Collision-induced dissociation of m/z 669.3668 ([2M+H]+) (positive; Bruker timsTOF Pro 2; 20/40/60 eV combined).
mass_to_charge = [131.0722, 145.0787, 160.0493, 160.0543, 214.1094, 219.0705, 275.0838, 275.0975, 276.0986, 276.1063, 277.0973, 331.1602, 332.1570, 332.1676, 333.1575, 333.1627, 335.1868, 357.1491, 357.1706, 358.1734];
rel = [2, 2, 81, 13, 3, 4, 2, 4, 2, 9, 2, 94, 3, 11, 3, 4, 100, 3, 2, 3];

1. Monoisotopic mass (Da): 334.1794
2. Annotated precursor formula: C40H45N8O2+
3. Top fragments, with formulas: 335.1868 C20H23N4O+; 160.0493 C8H6N3O+
4. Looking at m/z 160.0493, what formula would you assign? C8H6N3O+
5. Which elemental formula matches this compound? C20H22N4O
6. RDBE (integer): 12
7. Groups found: amide; benzene ring; pyrrolidine; pyrazole; pyrimidine
8. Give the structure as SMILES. Cc1ccccc1C1CC(C)N(C(=O)c2c(C)nn3cccnc23)C1
